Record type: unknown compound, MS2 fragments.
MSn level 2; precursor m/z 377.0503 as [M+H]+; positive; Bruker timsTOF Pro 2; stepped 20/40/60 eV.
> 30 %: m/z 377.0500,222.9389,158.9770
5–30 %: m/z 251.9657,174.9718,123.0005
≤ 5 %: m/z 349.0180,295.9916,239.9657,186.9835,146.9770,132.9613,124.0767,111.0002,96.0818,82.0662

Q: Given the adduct [M+H]+, what is the neutral mass? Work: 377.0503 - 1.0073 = 376.0430 Da.
Against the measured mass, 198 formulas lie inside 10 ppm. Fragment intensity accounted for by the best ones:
C13H17ClN4O3S2 -0.1 ppm, 100%
C12H17N4O4PS2 +0.4 ppm, 100%
C11H13FN6O4S2 +1.7 ppm, 100%
C15H18Cl2N2O3S +4.0 ppm, 100%
Coverage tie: C15H18Cl2N2O3S and C13H17ClN4O3S2. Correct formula C15H18Cl2N2O3S, mass error +4.0 ppm, RDBE 7.
With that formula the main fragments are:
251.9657 C8H8Cl2NO2S+, loss of C7H11NO
222.9389 C7H5Cl2O2S+, loss of C8H14N2O
158.9770 C7H5Cl2+, loss of C8H14N2O3S
Pieces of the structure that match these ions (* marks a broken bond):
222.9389 *S(=O)(=O)c1c(Cl)ccc(C)c1Cl
158.9770 *c1c(Cl)ccc(C)c1Cl
Everything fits Cc1ccc(Cl)c(S(=O)(=O)N2CC(NC(=O)C3CCC3)C2)c1Cl, a C15H18Cl2N2O3S molecule.
